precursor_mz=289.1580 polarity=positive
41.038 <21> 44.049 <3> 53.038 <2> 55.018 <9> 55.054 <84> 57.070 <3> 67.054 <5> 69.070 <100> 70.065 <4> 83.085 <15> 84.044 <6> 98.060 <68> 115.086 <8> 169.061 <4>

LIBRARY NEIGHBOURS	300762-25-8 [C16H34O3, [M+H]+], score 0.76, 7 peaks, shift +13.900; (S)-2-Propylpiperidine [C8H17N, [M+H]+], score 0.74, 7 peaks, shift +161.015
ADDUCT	[M+H]+
FORMULA	C13H24N2O3S
DIAGNOSTIC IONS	70.065 = pyrrolinium (proline/pyrrolidine immonium), 57.070 = butyl cation
RDBE	3
SMILES	O=C1CC(CNS(=O)(=O)CCC2CCCCC2)CN1
INSTRUMENT	Orbitrap ID-X
COLLISION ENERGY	60% (normalized)
